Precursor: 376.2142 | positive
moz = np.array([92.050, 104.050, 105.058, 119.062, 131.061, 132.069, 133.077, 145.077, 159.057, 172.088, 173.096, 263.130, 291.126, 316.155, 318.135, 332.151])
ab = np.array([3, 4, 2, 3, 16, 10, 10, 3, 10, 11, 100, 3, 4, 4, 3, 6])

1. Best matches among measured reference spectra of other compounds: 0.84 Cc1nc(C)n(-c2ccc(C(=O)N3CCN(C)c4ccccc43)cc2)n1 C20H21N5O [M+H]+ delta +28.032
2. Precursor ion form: [M+H]+
3. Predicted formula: C22H25N5O
4. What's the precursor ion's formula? C22H26N5O+
5. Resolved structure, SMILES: Cc1nc(C)n(-c2ccc(C(=O)N3CC(C(C)C)Nc4ccccc43)cc2)n1
6. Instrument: Bruker timsTOF Pro 2
7. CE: 60 eV
8. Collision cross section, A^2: 202.8
